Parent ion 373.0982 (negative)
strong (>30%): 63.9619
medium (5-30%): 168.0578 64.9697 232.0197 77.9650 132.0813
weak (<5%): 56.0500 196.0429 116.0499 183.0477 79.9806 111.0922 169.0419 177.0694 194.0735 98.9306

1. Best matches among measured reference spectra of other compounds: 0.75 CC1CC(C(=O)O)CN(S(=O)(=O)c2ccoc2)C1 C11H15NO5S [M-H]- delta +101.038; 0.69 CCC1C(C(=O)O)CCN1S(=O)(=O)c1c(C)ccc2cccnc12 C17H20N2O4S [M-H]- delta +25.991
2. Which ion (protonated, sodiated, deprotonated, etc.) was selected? [M-H]-
3. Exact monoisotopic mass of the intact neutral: 374.1067
4. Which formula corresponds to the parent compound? C16H23ClN2O4S
5. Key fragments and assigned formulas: 232.0197 C9H11ClNO2S-; 64.9697 HO2S-; 63.9619 O2S-
6. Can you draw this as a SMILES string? CC(C)c1ccc(Cl)c(S(=O)(=O)NC2CCN(CC(=O)O)CC2)c1
7. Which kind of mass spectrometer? Orbitrap ID-X
8. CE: 60% (normalized)
